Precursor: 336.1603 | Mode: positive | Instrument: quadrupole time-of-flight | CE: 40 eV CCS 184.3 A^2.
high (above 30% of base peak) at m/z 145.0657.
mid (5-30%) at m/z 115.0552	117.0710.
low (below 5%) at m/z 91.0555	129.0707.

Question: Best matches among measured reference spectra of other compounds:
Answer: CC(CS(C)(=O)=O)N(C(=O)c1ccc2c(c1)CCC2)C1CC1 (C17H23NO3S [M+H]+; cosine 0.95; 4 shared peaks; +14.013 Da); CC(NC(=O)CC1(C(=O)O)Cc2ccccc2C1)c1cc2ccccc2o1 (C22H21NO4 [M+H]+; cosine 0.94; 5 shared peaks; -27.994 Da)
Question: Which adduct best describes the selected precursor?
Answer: [M+H]+
Question: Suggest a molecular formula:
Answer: C21H21NO3
Question: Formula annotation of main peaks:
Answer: 145.0657 C10H9O+; 117.0710 C9H9+; 115.0552 C9H7+
Question: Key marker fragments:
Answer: 91.0555 = benzyl/tropylium
Question: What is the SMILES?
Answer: C1(c2ccccc2)CN(C(=O)c2ccc3c(c2)CCC3)CC1C(=O)O
